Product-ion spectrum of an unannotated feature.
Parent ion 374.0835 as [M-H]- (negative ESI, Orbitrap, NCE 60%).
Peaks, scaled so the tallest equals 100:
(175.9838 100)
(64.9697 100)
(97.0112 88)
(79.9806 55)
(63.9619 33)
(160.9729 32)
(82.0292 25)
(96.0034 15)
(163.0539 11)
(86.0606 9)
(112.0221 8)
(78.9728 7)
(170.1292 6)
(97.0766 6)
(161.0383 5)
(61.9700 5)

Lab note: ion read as [M-H]-, so M = 374.0835 + 1.0073 = 375.0908 Da.
Neutral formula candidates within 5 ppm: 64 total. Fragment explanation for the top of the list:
C9H22ClN7O3S2 -1.7 ppm, 100%
C12H20F3N3O3S2 +2.6 ppm, 100%
C14H21N3O5S2 -4.0 ppm, 100%
Tied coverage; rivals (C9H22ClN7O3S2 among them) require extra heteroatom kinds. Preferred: C14H21N3O5S2, -4.0 ppm, RDBE 6.
Annotated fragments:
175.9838 C5H6NO2S2-, loss of C9H14N2O3
97.0112 C5H5S-, loss of C9H15N3O5S
79.9806 H2NO2S-, loss of C14H18N2O3S
64.9697 HO2S-, loss of C14H19N3O3S
63.9619 O2S-, loss of C14H20N3O3S
Possible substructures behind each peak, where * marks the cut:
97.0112 *c1cc(*)c(C)s1
Compound: C(=O)(O)c1cc(S(=O)(=O)N2CCN(CC(=O)NCC)CC2)c(C)s1; Formula: C14H21N3O5S2
